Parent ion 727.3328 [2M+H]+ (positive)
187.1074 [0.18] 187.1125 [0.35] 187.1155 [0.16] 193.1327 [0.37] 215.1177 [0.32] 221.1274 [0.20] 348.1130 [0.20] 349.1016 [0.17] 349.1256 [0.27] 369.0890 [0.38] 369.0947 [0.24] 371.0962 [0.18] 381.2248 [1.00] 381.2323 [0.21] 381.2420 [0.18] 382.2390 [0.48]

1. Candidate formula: C18H25N3O3S
2. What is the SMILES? CS(=O)(=O)N(CC(=O)NC1CCCCCCC1)c1cccc(C#N)c1
3. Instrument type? Bruker timsTOF Pro 2
4. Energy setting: 20/40/60 eV combined
5. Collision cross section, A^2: 270.8
